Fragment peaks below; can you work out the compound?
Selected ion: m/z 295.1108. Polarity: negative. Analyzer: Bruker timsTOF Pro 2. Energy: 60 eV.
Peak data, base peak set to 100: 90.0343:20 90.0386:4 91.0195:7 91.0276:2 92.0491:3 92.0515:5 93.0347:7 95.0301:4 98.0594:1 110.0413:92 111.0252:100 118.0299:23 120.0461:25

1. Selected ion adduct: [M-H]-
2. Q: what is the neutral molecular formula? C14H17FN2O4
3. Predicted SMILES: O=C(COc1ccccc1F)N1CCC(O)(C(N)=O)CC1
